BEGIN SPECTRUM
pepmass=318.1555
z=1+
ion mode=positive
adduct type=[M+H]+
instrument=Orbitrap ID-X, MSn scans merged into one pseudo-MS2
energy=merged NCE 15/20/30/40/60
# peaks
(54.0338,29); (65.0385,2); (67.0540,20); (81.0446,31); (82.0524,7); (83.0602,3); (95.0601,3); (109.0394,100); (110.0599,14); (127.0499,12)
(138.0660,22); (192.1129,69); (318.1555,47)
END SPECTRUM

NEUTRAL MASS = 317.1488
FORMULA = C15H19N5O3
RDBE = 9
SMILES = COc1cnc(OC2CCN(C(=O)c3cncn3C)CC2)nc1
